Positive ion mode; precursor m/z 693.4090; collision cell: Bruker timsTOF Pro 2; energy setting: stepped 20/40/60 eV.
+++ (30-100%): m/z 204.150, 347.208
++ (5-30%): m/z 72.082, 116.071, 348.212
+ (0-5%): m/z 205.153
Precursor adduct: [2M+H]+
Provide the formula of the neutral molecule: C18H26N4O3
Fragment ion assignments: 347.208 C18H27N4O3+, 204.150 C12H18N3+, 116.071 C5H10NO2+
Identify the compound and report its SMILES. COC(=O)NC(C)(C)C(=O)Nc1ccc2c(ccn2CCN(C)C)c1
